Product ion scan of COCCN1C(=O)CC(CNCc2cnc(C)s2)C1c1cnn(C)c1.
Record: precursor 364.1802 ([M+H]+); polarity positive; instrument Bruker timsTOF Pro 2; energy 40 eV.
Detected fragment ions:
Peak m/z  height
112.0219  100
141.0484  38
121.0765  20
192.1146  19
95.0607  13
224.1405  12
142.0872  12
149.0702  9
Ion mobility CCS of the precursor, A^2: 188.8
